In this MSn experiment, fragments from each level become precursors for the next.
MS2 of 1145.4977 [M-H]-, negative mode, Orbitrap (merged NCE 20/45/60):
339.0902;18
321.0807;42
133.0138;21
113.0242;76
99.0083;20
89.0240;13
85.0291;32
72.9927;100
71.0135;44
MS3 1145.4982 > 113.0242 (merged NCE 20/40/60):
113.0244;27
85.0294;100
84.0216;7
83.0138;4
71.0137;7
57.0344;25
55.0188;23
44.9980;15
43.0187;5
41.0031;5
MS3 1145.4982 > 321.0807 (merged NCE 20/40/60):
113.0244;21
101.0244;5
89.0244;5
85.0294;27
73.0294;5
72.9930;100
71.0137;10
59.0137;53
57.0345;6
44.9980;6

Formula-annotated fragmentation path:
C54H81O26- -(C49H76O23)-> C5H5O3-
C54H81O26- -(C42H64O16)-> C12H17O10-
Formula: C54H82O26
Smiles: CC1OC(OC2C(OC3C(OC4C(OC5CCC6(C)C(CCC7(C)C6CC=C6C8CC(C)(C(=O)O)CCC8(C)CCC67C)C5(C)CO)OC(C(=O)O)C(O)C4O)OC(C(=O)O)C(O)C3O)OC(C(=O)O)C(O)C2O)C(O)C(O)C1O
